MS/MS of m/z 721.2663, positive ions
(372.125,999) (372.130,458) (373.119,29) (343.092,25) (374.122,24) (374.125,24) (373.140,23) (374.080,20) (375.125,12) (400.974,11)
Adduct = [2M+Na]+
Formula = C16H20FN5OS
Instrument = Bruker timsTOF Pro 2
Collision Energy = 40 eV
Ccs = 253.1
